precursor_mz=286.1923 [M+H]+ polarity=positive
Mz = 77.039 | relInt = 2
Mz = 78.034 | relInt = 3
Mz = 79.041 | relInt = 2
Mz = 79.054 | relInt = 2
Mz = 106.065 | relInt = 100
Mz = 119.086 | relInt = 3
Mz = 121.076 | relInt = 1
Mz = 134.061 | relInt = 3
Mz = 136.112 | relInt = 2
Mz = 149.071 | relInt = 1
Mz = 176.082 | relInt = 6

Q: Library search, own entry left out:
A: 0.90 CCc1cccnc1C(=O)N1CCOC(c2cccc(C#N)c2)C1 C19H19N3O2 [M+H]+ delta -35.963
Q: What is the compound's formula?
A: C17H23N3O
Q: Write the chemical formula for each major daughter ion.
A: 176.082 C9H10N3O+, 106.065 C7H8N+, 78.034 C5H4N+
Q: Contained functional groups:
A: pyridine
Q: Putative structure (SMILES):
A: CC1CC(C)CC(c2noc(C(C)c3cccnc3)n2)C1
Q: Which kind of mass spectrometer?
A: Bruker timsTOF Pro 2
Q: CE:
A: 40 eV
Q: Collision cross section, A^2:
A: 181.8
